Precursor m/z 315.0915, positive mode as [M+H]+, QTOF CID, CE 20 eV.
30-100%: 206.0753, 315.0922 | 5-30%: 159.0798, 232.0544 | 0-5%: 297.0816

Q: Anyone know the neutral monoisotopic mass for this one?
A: 314.0837
Q: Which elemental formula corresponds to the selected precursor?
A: C15H15N4O2S+
Q: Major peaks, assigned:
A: 297.0816 C15H13N4OS+; 232.0544 C11H10N3OS+; 206.0753 C10H12N3S+
Q: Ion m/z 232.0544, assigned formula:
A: C11H10N3OS+
Q: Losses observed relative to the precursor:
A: H2O (water) to 297.0816
Q: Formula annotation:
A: C15H14N4O2S
Q: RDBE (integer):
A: 11
Q: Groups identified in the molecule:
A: amide, thioether, benzene ring, pyrazole
Q: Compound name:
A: N-[4-(methylsulfanyl)-1-phenyl-1H-pyrazol-5-yl]-2-(1,2-oxazol-3-yl)acetamide
Q: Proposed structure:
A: CSc1cnn(-c2ccccc2)c1NC(=O)Cc1ccon1
